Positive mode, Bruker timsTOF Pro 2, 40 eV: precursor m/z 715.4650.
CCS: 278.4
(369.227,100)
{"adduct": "[2M+Na]+", "formula": "C19H30N4O2", "fragments": "369.227 C19H30N4NaO2+"}
